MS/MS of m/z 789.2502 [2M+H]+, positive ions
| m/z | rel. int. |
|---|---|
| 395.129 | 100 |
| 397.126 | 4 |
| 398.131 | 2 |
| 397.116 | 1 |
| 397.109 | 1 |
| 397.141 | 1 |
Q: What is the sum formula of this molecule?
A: C19H18N6O2S
Q: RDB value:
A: 14
Q: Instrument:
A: Bruker timsTOF Pro 2
Q: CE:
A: 20 eV
Q: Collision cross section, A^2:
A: 257.1
